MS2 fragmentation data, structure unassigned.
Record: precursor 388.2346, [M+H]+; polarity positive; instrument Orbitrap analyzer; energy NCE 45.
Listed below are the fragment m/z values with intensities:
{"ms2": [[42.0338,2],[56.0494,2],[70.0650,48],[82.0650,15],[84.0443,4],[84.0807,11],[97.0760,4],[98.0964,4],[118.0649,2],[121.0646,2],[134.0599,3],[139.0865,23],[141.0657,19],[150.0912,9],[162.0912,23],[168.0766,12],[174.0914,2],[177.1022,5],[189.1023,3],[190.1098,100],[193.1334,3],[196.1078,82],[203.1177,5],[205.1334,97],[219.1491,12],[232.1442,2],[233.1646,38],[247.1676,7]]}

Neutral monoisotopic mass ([M+H]+): 388.2346 - 1.0073 = 387.2273 Da
Formula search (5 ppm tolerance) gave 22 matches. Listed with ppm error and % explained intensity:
C20H29N5O3 +0.7 ppm, 100%
C17H30FN5O4 -2.2 ppm, 98%
C14H30N9O2P +3.4 ppm, 100%
Result: C20H29N5O3 (+0.7 ppm, RDBE 9). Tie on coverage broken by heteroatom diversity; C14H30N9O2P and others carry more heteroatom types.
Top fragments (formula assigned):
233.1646 C14H21N2O+, loss of C6H9N3O2
205.1334 C12H17N2O+, loss of C8H13N3O2
196.1078 C9H14N3O2+, loss of C11H16N2O
162.0912 C10H12NO+, loss of C10H18N4O2
141.0657 C6H9N2O2+, loss of C14H21N3O
82.0650 C5H8N+, loss of C15H22N4O3
70.0650 C4H8N+, loss of C16H22N4O3
Identity: urapidil, C20H29N5O3, structure COc1ccccc1N1CCN(CCCNc2cc(=O)n(C)c(=O)n2C)CC1.
Class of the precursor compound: Piperazines
